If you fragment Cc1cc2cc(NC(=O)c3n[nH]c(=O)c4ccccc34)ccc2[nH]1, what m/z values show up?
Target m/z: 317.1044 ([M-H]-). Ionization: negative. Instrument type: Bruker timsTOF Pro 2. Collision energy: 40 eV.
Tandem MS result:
102.035 108
145.041 999
171.056 177
